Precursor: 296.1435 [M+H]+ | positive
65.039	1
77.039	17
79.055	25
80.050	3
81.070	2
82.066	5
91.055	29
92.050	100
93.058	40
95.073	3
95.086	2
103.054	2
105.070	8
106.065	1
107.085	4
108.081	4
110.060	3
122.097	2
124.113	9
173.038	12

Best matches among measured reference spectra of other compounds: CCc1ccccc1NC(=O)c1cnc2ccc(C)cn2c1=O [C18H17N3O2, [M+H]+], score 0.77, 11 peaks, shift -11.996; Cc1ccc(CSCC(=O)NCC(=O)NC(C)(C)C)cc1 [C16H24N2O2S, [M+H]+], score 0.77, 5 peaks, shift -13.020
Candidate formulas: C22H17N (+0.4 ppm), C9H16F3N7O (-2.1 ppm), C14H21N3O2S (+2.6 ppm), C9H22ClN7S (+5.5 ppm); 22 CHNOPSFCl formulas within 10 ppm
What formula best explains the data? C14H21N3O2S
Write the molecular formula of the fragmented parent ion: C14H22N3O2S+
Top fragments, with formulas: 124.113 C8H14N+, 105.070 C8H9+, 93.058 C6H7N+, 92.050 C6H6N+, 91.055 C7H7+, 82.066 C5H8N+, 79.055 C6H7+, 77.039 C6H5+
Structure, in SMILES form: Cc1ccc(S(=O)(=O)N2CC3CCC2(CN)CC3)cn1
Instrument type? Bruker timsTOF Pro 2
Collision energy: 60 eV
CCS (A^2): 167.5
